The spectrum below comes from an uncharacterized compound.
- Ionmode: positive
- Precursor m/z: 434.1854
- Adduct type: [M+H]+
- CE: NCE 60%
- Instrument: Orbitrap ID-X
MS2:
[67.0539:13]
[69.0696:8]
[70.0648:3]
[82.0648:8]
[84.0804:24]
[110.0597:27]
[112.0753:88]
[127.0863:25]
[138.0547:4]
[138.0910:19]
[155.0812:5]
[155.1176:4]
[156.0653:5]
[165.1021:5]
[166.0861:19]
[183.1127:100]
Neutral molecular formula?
C20H27N5O4S
Functional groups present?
amide; sulfonamide; benzene ring; piperidine; pyrrolidine; imidazole
Give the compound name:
1-{3-[5-(PYRROLIDINE-1-SULFONYL)-1H-1,3-BENZODIAZOL-1-YL]PROPANOYL}PIPERIDINE-4-CARBOXAMIDE
Structural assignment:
O=S(=O)(c1ccc2c(c1)ncn2CCC(=O)N1CCC(C(N)=O)CC1)N1CCCC1
